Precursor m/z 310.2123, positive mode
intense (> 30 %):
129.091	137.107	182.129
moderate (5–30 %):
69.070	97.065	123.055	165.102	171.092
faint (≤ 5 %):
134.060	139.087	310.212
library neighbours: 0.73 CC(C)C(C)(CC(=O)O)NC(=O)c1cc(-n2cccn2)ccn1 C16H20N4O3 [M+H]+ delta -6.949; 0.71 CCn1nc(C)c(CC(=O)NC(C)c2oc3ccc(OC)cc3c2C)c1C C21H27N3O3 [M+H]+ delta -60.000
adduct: [M+H]+
neutral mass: 309.2052
formula: C16H27N3O3
fragments: 182.129 C9H16N3O+, 137.107 C8H13N2+, 129.091 C7H13O2+
smiles: CCn1nc(C)c(CC(=O)NC(C)(C)CCC(=O)OC)c1C
instrument: Orbitrap ID-X
collision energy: 30% (normalized)
